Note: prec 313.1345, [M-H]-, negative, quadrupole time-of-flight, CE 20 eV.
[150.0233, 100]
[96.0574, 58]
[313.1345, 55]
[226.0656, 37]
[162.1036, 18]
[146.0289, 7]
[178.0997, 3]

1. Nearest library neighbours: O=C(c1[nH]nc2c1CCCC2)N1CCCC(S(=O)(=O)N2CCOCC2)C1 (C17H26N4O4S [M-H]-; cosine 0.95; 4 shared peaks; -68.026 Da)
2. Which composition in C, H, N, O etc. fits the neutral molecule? C13H22N4O3S
3. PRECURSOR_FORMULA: C13H21N4O3S-
4. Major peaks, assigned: 226.0656 C9H12N3O2S-; 162.1036 C9H12N3-; 150.0233 C4H8NO3S-; 146.0289 C5H8NO2S-; 96.0574 C4H6N3-
5. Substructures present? tertiary amine; sulfonamide; piperidine; morpholine; imidazole
6. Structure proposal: O=S(=O)(C1CCCN(Cc2ncc[nH]2)C1)N1CCOCC1
